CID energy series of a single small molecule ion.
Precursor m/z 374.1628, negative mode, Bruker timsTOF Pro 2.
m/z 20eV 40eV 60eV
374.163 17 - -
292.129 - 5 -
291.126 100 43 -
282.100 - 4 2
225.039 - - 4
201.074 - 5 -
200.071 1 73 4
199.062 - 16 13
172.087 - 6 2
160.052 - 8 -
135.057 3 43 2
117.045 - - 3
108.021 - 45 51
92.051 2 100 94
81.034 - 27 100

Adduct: [M-H]-
Formula: C21H21N5O2
Smiles: O=C(Nc1ccc(C(=O)Nc2ccn(Cc3ccccc3)n2)cc1)NC1CC1
